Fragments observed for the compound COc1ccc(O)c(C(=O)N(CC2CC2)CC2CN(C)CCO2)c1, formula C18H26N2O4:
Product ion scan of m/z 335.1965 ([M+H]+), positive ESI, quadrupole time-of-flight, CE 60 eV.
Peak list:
over 30% at m/z 95.0495 [C6H7O+],151.0397 [C8H7O3+],123.0447 [C7H7O2+],114.0920 [C6H12NO+],108.0212 [C6H4O2+].
5 to 30% at m/z 88.0762 [C4H10NO+],131.1185 [C6H15N2O+],80.0261 [C5H4O+],72.0814 [C4H10N+],100.0762 [C5H10NO+].
up to 5% at m/z 102.0921 [C5H12NO+],93.0337 [C6H5O+].
